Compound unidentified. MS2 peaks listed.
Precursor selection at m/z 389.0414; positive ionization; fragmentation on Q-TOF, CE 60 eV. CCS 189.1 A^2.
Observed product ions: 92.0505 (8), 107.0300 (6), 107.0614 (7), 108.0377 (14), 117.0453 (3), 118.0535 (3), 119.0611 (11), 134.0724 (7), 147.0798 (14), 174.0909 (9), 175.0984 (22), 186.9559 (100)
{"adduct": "[M+H]+", "formula": "C17H14BrFN4O", "smiles": "Cc1nc(-c2cccc(NC(=O)Cc3ccc(F)cc3Br)c2)n[nH]1"}
